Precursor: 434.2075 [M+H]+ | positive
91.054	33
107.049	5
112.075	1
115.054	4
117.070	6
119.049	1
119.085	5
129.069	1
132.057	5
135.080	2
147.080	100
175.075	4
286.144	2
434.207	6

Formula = C25H27N3O4
Fragments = 175.075 C11H11O2+, 147.080 C10H11O+, 119.085 C9H11+, 117.070 C9H9+, 115.054 C9H7+, 107.049 C7H7O+, 91.054 C7H7+
Rdbe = 14
Name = 3-[5-(3-METHOXYPHENYL)-1,2,4-OXADIAZOL-3-YL]-1-[1-(4-METHOXYPHENYL)CYCLOPROPANECARBONYL]PIPERIDINE
Smiles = c1(OC)cccc(-c2nc(C3CCCN(C(=O)C4(c5ccc(OC)cc5)CC4)C3)no2)c1
Instrument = Orbitrap ID-X
Collision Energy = stepped or merged NCE 20/30/60
